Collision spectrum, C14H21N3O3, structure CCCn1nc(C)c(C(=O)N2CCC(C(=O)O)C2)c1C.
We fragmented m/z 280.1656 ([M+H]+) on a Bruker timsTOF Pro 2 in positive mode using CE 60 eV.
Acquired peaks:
(82.0299 m/z, 6),(95.0617 m/z, 6),(96.0453 m/z, 5),(97.0770 m/z, 3),(122.0479 m/z, 6),(123.0559 m/z, 100)
